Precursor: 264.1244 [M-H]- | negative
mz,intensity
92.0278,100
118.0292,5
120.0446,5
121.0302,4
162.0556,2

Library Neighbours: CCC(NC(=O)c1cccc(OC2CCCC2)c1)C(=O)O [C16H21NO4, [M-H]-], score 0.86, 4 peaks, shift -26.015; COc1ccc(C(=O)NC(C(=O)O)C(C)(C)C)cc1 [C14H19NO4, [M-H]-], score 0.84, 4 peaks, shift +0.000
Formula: C14H19NO4
Fragments: 121.0302 C7H5O2-, 120.0446 C7H6NO-, 118.0292 C7H4NO-, 92.0278 C6H4O-
Class: Organic acids and derivatives > Carboxylic acids and derivatives > Amino acids, peptides, and analogues
Smiles: COc1ccc(C(=O)NC(CC(C)C)C(=O)O)cc1
Name: (2R)-2-[(4-methoxyphenyl)formamido]-4-methylpentanoic acid
Instrument: Bruker timsTOF Pro 2
Collision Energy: 60 eV
Ccs: 170.3
